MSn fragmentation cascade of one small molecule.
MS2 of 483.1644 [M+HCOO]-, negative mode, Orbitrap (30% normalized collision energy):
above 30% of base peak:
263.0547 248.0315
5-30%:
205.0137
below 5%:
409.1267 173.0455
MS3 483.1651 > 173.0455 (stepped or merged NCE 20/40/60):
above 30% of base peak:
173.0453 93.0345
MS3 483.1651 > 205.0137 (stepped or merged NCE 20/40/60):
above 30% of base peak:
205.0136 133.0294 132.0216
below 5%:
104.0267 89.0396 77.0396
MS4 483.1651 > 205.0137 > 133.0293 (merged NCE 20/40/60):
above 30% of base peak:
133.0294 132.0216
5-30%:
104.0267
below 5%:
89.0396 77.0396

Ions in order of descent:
C26H27O9- -(C19H18O4)-> C7H9O5-
Determine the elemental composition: C25H26O7. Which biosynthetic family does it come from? Shikimates and Phenylpropanoids; Lignans; Neolignans. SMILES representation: COC(=O)C1(Cc2ccc(O)c(CC=C(C)C)c2)OC(=O)C(OC)=C1c1ccc(O)cc1. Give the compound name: 2-O-methylbutyrolactone I.
